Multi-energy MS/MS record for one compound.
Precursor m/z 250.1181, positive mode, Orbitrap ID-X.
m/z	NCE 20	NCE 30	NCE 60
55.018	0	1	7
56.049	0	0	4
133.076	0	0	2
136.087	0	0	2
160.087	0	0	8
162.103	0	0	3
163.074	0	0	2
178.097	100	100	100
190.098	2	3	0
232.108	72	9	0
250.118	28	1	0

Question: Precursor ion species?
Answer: [M+H]+
Question: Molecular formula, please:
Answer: C12H15N3O3
Question: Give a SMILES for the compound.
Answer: Cc1cc(=O)n(CCC(=O)O)c2nn(C)c(C)c12
